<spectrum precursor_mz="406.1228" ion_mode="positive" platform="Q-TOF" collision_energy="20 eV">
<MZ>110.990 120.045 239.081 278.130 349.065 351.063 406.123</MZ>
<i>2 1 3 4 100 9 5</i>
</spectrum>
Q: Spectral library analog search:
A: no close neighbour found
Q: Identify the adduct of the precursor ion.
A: [M+H]+
Q: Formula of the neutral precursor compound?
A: C22H19N3O3S
Q: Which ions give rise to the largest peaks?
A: 349.065 C19H13N2O3S+; 278.130 C17H16N3O+; 239.081 C14H11N2O2+
Q: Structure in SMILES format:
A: O=C(Nc1cccc(C(=O)NC2CC2)c1)c1ccc(NC(=O)c2cccs2)cc1
